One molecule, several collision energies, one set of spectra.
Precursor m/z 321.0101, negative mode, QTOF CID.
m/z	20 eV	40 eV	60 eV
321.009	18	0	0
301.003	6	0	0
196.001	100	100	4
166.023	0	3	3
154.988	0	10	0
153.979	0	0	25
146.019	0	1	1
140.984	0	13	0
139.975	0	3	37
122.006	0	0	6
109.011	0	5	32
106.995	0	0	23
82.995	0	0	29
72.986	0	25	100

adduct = [M-H]-
fragments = 196.001 C7H6N3S2-, 82.995 C4H3S-
formula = C10H9F3N4OS2
smiles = Cc1ccsc1-c1nsc(NC(=O)NCC(F)(F)F)n1
